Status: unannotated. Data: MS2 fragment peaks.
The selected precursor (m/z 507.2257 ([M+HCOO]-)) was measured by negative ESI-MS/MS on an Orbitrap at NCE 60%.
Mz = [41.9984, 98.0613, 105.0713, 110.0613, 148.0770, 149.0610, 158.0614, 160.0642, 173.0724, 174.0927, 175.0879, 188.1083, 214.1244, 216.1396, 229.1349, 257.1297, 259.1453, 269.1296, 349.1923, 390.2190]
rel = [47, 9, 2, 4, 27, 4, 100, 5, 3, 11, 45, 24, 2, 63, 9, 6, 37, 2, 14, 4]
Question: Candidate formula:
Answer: C26H30N4O4
Question: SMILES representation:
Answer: Cc1cc(C)cc(C(=O)N2CCCC(C(=O)NCc3cccc(C4(C)NC(=O)NC4=O)c3)C2)c1
